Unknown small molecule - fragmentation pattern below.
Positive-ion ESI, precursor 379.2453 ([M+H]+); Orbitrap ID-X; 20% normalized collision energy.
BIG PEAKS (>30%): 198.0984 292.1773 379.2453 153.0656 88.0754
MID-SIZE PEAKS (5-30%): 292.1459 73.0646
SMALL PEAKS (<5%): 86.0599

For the [M+H]+ case the neutral comes to 379.2453 - 1.0073 = 378.2380 Da.
Only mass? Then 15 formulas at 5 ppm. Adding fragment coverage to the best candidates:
C18H30N6O3 +0.2 ppm, 97%
C18H38N2O2S2 +1.5 ppm, 79%
C13H31ClN10O +2.5 ppm, 97%
C12H31N10O2P +3.0 ppm, 97%
C18H33ClF2N4 +4.9 ppm, 63%
Equal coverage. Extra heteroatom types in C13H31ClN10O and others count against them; C18H30N6O3 stands (+0.2 ppm, RDBE 7).
Top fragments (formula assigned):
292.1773 C14H22N5O2+, loss of morpholine (C4H9NO)
198.0984 C7H12N5O2+, loss of C11H19NO
153.0656 C7H9N2O2+, loss of C11H22N4O
88.0754 C4H10NO+, loss of C14H21N5O2
73.0646 C4H9O+, loss of C14H22N6O2
Possible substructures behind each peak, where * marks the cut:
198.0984 *NC(=O)c1cn(CC(=O)N(C)C)nn1
73.0646 *CCOCC*
Hence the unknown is CN(C)C(=O)Cn1cc(C(=O)NCC2(N3CCOCC3)CCCCC2)nn1, corresponding to C18H30N6O3.
